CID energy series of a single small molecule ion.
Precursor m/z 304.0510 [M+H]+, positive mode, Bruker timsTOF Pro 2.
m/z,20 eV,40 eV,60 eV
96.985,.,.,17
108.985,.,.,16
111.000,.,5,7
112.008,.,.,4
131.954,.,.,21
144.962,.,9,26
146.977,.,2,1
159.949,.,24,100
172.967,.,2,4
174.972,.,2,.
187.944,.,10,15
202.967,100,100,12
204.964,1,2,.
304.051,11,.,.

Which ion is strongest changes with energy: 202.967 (C8H5Cl2O2+) at the low end, 159.949 (C6H2Cl2O+) at the high end.
FRAGMENTS	202.967 C8H5Cl2O2+, 187.944 C7H2Cl2O2+, 159.949 C6H2Cl2O+, 144.962 C6H3Cl2+, 131.954 C5H2Cl2+, 108.985 C6H2Cl+
FORMULA	C13H15Cl2NO3
SMILES	COc1cc(Cl)c(Cl)cc1C(=O)N1CCCOCC1
